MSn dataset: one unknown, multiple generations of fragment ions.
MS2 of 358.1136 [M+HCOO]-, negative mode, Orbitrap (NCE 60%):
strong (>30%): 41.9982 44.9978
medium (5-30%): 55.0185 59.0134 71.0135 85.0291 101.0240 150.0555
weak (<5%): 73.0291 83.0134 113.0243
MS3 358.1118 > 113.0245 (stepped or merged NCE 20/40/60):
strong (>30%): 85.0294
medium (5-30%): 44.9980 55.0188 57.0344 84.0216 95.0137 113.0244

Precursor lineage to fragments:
C15H20NO9- -(C10H15NO6)-> C5H5O3-
Question: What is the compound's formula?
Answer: C14H19NO7
Question: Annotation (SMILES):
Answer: NC(=O)C(OC1OC(CO)C(O)C(O)C1O)c1ccccc1
